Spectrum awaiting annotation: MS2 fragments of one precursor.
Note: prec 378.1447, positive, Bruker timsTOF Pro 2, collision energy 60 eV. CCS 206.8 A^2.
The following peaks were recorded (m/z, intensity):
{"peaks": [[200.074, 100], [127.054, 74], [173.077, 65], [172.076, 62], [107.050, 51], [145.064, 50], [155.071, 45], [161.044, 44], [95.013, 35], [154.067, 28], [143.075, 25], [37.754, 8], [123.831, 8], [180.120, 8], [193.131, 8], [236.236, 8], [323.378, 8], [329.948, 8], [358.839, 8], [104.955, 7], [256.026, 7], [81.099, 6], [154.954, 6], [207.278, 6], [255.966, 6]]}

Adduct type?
[M+H]+
Neutral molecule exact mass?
377.1376
Precursor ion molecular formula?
C21H20N3O4+
Assign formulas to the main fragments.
172.076 C11H10NO+; 154.067 C11H8N+; 95.013 C5H3O2+
Which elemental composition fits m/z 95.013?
C5H3O2+
To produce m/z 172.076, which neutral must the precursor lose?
C10H10N2O3
Formula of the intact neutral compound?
C21H19N3O4
Rings/DBs:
14
Which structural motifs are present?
amide, benzene ring, furan
Annotation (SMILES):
Cc1ccc(C(=O)Nc2ccc(CC(N)=O)cc2)cc1NC(=O)c1ccco1
